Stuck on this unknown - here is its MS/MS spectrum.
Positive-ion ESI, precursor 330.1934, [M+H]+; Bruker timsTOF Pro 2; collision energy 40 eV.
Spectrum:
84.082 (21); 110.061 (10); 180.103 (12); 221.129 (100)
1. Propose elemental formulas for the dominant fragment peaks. 221.129 C12H17N2O2+; 180.103 C10H14NO2+; 84.082 C5H10N+
2. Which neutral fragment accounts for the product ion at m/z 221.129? C5H7N3
3. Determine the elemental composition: C17H23N5O2
4. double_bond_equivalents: 9
5. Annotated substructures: amide; pyrrolidine
6. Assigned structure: Cc1noc(C)c1CC(=O)N1CCCC1Cn1cc(C2CC2)nn1
